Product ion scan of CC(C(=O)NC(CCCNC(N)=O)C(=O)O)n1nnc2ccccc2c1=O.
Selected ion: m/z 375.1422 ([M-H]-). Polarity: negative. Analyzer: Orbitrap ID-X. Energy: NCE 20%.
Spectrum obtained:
• 41.9979|0.20
• 131.0815|0.16
• 146.0600|0.18
• 157.0606|0.47
• 191.0810|0.79
• 260.1385|0.78
• 332.1342|1.00
• 375.1398|0.36
